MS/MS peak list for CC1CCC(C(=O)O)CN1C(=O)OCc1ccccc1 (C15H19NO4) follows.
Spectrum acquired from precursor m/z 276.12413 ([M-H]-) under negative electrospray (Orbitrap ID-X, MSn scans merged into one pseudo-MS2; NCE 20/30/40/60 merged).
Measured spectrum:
41.99825(4);77.03960(8);105.03459(2);107.04978(100);124.07635(3);135.02503(4);151.04081(2);166.06703(4);193.05386(7);276.12342(79)
